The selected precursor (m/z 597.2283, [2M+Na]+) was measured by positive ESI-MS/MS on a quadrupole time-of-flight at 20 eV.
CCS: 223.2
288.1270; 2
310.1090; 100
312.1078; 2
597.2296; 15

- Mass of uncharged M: 287.1191
- Formula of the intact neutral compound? C13H21NO4S
- Any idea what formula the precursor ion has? C26H42N2NaO8S2+
- Identify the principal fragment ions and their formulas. 310.1090 C13H21NNaO4S+
